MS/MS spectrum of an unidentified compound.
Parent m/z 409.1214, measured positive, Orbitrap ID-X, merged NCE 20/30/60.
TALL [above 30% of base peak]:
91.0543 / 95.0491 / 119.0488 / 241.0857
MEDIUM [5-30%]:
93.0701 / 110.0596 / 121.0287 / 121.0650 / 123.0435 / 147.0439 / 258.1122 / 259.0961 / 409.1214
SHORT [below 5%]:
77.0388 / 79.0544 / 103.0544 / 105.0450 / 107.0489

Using [M+H]+, the arithmetic 409.1214 - 1.0073 gives 408.1141 Da for M.
There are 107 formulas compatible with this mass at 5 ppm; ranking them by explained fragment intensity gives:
C12H18F2N8O4S +0.4 ppm, 100%
C22H20N2O4S -0.6 ppm, 100%
C14H24N4O6S2 +1.0 ppm, 100%
Equal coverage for C22H20N2O4S and C14H24N4O6S2 in the MS/MS; the formula we report is C22H20N2O4S (-0.6 ppm, RDBE 14).
The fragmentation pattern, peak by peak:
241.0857 C15H13O3+, loss of C7H8N2OS
147.0439 C9H7O2+, loss of C13H14N2O2S
123.0435 C7H7O2+, loss of C15H14N2O2S
121.0650 C8H9O+, loss of C14H12N2O3S
121.0287 C7H5O2+, loss of C15H16N2O2S
119.0488 C8H7O+, loss of C14H14N2O3S
110.0596 C6H8NO+, loss of C16H13NO3S
95.0491 C6H7O+, loss of C16H14N2O3S
91.0543 C7H7+, loss of C15H14N2O4S
Correct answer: O=C(NC(=S)Nc1ccccc1O)c1ccccc1OCCOc1ccccc1 with formula C22H20N2O4S
